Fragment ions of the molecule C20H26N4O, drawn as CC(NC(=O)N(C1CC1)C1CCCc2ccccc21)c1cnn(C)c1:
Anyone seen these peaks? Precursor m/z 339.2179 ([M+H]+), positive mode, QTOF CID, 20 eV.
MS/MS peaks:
-----
131.0860; 100% = C10H11+
109.0764; 31% = C6H9N2+
127.0868; 13% = C6H11N2O+
174.1283; 10% = C12H16N+
83.0604; 9% = C4H7N2+
257.1643; 6% = C16H21N2O+
101.0711; 5% = C4H9N2O+
209.1407; 5% = C10H17N4O+
-----
CCS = 181.2
